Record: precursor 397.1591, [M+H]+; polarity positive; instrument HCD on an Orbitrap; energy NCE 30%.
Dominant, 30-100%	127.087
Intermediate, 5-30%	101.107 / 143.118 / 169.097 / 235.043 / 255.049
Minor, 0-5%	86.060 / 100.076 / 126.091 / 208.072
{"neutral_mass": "396.1522", "precursor_ion": "C17H20F3N6O2+", "fragments": "255.049 C10H6F3N4O+, 235.043 C10H5F2N4O+, 169.097 C8H13N2O2+, 143.118 C7H15N2O+, 127.087 C6H11N2O+", "formula": "C17H19F3N6O2", "rdbe": "10", "groups": "amide, urea, pyridine, piperazine, pyrazole, trifluoromethyl", "smiles": "CC(=O)N1CCN(C(=O)Nc2ccn(-c3ncccc3C(F)(F)F)n2)C(C)C1"}
